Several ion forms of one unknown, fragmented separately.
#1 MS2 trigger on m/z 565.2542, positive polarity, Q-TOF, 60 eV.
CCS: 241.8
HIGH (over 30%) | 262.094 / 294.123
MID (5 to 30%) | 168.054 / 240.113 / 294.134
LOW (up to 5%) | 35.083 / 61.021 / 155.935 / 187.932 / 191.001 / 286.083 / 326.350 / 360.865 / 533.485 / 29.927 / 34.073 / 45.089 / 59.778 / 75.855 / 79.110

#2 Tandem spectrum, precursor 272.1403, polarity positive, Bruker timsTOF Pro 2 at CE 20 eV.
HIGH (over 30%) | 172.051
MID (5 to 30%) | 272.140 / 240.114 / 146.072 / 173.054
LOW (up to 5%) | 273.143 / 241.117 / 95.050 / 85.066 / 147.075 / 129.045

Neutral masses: 271.1325 from 565.2542 as [2M+Na]+, 271.1330 from 272.1403 as [M+H]+.
Formula	C15H17N3O2
Fragments	from the [M+H]+ precursor, 240.114 C14H14N3O+; 172.051 C9H6N3O+; 146.072 C8H8N3+
Smiles	COC1(CC(=O)Nc2nccc3ncccc23)CCC1
